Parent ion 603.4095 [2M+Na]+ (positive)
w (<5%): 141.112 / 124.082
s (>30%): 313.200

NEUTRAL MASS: 290.2107
FORMULA: C16H26N4O
SMILES: C1(=O)NCCN(Cc2ccn(C3CCCC3)n2)C1C(C)C
NAME: 4-[(1-cyclopentyl-1H-pyrazol-3-yl)methyl]-3-(propan-2-yl)piperazin-2-one
INSTRUMENT: Bruker timsTOF Pro 2
COLLISION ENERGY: 20 eV
CCS: 237.8
